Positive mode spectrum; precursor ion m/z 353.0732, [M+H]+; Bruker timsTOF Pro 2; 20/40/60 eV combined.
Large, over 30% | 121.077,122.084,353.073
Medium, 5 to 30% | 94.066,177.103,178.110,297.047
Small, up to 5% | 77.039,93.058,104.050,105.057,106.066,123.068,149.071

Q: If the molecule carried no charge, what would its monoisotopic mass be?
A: 352.0648
Q: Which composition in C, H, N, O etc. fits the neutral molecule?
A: C16H17ClN2O3S
Q: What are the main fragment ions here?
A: 297.047 C13H14ClN2O2S+; 178.110 C10H14N2O+; 177.103 C10H13N2O+; 122.084 C7H10N2+; 121.077 C7H9N2+
Q: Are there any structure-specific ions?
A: 77.039 = phenyl
Q: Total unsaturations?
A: 9
Q: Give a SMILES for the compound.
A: CCC(=O)Nc1cccc(NS(=O)(=O)c2ccc(Cl)cc2)c1C
